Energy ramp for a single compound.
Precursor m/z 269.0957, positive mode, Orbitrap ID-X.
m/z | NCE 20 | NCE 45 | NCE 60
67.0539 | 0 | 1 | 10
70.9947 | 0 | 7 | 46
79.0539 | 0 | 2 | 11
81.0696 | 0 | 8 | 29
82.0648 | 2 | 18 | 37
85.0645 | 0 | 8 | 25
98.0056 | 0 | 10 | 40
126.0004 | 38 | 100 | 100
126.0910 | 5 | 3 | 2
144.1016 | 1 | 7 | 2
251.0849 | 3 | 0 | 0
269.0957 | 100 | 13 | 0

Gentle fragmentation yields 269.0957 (C12H17N2O3S+) as the main ion, while stronger fragmentation makes 126.0004 (C5H4NOS+) the main ion.
What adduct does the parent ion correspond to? [M+H]+. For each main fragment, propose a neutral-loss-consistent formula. 126.0004 C5H4NOS+; 98.0056 C4H4NS+; 85.0645 C5H9O+; 82.0648 C5H8N+; 81.0696 C6H9+; 79.0539 C6H7+. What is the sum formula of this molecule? C12H16N2O3S. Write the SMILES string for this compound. Cc1ncsc1C(=O)N1CCC(CC(=O)O)CC1.
